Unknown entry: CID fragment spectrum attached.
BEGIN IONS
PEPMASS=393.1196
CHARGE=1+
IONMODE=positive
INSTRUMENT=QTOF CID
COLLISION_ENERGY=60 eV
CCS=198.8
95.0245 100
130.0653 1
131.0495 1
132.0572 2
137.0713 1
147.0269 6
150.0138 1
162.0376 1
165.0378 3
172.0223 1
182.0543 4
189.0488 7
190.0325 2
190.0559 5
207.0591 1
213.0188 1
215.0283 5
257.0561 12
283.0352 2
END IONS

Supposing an [M+H]+ ion, M works out to 393.1196 - 1.0073 = 392.1123 Da.
formula_candidates=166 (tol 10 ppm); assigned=C18H18F2N4O2S; error=+1.2 ppm; rdbe=11
Identify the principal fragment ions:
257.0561 C11H11F2N2OS+, loss of C7H8N2O
190.0559 C10H10N2S+, loss of C8H9F2N2O2
95.0245 C4H3N2O+, loss of C14H16F2N2OS
The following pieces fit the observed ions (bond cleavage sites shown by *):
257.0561 *Nc1nc(-c2ccc(OC(F)F)cc2)c(C)s1
190.0559 *Nc1nc(-c2ccc(*)cc2)c(C)s1
95.0245 *C(=O)c1ccnn1*
Best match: N-{4-[4-(difluoromethoxy)phenyl]-5-methyl-1,3-thiazol-2-yl}-1-(propan-2-yl)-1H-pyrazole-5-carboxamide (C18H18F2N4O2S), SMILES C(=O)(Nc1nc(-c2ccc(OC(F)F)cc2)c(C)s1)c1ccnn1C(C)C
